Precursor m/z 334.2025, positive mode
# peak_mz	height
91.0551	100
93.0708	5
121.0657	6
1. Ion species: [M+H]+
2. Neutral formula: C19H27NO4
3. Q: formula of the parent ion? C19H28NO4+
4. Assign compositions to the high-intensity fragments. 121.0657 C8H9O+; 93.0708 C7H9+; 91.0551 C7H7+
5. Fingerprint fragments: 91.0551 = benzyl/tropylium
6. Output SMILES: COc1ccccc1COC1CCN(C(=O)C2OCCC2C)CC1
7. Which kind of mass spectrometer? Bruker timsTOF Pro 2
8. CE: 60 eV
9. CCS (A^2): 180.5
